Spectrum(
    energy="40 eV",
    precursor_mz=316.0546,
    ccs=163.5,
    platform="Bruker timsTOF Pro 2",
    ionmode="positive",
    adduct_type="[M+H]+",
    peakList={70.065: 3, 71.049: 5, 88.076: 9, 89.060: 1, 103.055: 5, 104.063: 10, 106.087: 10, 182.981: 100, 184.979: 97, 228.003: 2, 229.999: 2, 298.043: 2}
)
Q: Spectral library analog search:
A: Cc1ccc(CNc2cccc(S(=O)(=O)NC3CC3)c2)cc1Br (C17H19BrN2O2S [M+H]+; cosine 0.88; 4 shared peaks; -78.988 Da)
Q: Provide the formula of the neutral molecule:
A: C13H18BrNO3
Q: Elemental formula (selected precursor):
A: C13H19BrNO3+
Q: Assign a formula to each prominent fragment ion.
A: 182.981 C8H8Br+; 106.087 C4H12NO2+; 104.063 C8H8+; 103.055 C8H7+; 88.076 C4H10NO+; 71.049 C4H7O+
Q: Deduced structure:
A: Cc1cc(Br)ccc1CC(=O)NC(C)(CO)CO
